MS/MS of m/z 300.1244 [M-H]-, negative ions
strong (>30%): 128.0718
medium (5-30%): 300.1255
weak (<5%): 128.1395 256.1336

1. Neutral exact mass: 301.1314
2. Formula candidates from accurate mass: C17H19NO4 (+0.9 ppm), C12H20ClN5O2 (+3.7 ppm), C11H20N5O3P (+4.3 ppm), C17H20ClN3 (-9.6 ppm), C13H15N7O2 (+9.8 ppm); 32 CHNOPSFCl formulas within 10 ppm
3. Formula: C17H19NO4
4. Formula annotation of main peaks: 128.0718 C6H10NO2-
5. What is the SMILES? C(=O)(O)C1(C)CCN(C(=O)Cc2coc3cc(C)ccc23)C1
6. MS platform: Bruker timsTOF Pro 2
7. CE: 20/40/60 eV combined
8. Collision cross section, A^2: 178.9
